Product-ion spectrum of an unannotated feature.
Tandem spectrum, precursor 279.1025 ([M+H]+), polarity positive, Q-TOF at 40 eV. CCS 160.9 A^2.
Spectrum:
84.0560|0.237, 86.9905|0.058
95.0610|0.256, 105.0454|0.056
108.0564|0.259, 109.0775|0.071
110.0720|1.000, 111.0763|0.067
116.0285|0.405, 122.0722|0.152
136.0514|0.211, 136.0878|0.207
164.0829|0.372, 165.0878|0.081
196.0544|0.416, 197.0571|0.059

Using [M+H]+, the arithmetic 279.1025 - 1.0073 gives 278.0952 Da for M.
Taking C11H14N6OS from the 32 candidates at 10 ppm (+0.9 ppm error, RDBE 8).
Interpreting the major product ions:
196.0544 C8H10N3OS+, loss of C3H5N3
164.0829 C8H10N3O+, loss of C3H5N3S
116.0285 C3H6N3S+, loss of C8H9N3O
110.0720 C5H8N3+, loss of C6H7N3OS
108.0564 C5H6N3+, loss of C6H9N3OS
95.0610 C5H7N2+, loss of C6H8N4OS
84.0560 C3H6N3+, loss of C8H9N3OS
Q: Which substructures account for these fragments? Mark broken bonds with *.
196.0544 *SC1CCN(c2cnn(C)c2)C1=O
164.0829 *C1CCN(c2cnn(C)c2)C1=O
116.0285 *Sc1ncnn1C
110.0720 *CN(*)c1cnn(C)c1
Output: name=3-[(1-methyl-1H-1,2,4-triazol-5-yl)sulfanyl]-1-(1-methyl-1H-pyrazol-4-yl)pyrrolidin-2-one; formula=C11H14N6OS; smiles=Cn1cc(N2CCC(Sc3ncnn3C)C2=O)cn1
Be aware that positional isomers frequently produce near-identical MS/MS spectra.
